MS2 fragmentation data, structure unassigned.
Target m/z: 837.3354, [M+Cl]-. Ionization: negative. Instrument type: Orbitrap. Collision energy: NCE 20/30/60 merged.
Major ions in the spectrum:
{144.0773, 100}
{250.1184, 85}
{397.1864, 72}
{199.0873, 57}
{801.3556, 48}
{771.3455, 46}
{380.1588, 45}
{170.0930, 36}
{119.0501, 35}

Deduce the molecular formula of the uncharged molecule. C40H50N8O10
Assigned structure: c1cc(O)ccc1CC(N)C(=O)NC(C)C(=O)NC(Cc1ccccc1)C(=O)NCC(=O)NC(Cc1ccc(O)cc1)C(=O)N1CCCC1C(=O)NC(CO)C(N)=O
What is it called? Dermorphin
Known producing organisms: Agalychnis callidryas
